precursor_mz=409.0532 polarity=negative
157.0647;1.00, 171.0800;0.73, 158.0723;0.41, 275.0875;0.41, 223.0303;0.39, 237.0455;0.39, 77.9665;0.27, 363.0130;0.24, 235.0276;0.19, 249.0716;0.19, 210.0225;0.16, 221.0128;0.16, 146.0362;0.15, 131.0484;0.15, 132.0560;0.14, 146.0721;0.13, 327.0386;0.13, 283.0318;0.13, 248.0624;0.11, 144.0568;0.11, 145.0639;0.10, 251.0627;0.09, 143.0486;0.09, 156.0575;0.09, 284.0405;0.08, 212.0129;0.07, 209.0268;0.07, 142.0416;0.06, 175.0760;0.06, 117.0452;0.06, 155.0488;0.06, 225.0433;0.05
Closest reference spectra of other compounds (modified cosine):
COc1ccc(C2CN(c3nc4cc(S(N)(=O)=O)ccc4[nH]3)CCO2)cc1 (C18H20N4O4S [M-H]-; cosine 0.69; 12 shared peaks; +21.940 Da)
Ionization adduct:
[M-H]-
Give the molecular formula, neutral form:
C17H16ClFN4O3S
Can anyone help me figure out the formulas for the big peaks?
237.0455 C9H9N4O2S-, 158.0723 C9H8N3-, 77.9665 NO2S-
Structure, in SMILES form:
NS(=O)(=O)c1ccc2[nH]c(N3CCOC(c4ccc(F)cc4Cl)C3)nc2c1
Which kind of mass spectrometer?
Bruker timsTOF Pro 2
CE:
60 eV
CCS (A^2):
197.3
